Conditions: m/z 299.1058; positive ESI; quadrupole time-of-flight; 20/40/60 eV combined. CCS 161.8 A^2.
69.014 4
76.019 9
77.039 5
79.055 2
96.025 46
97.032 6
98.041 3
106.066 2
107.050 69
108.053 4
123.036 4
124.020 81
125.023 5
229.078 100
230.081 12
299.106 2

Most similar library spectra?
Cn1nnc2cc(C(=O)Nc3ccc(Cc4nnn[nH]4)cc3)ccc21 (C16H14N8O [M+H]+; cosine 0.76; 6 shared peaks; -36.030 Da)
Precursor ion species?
[M+H]+
Formula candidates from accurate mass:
C13H18N2O4S (-0.7 ppm), C11H12F2N6O2 (-1.5 ppm), C14H11FN6O (+2.3 ppm), C14H19O5P (+5.1 ppm); 46 CHNOPSFCl formulas within 10 ppm
Which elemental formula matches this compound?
C14H11FN6O
Annotate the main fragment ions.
229.078 C13H10FN2O+; 124.020 C6H3FNO+; 96.025 C5H3FN+
Loss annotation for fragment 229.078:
CH2N4
Proposed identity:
3-fluoro-N-{4-[(1H-1,2,3,4-tetrazol-5-yl)methyl]phenyl}pyridine-4-carboxamide
Structure, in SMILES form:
O=C(Nc1ccc(Cc2nnn[nH]2)cc1)c1ccncc1F
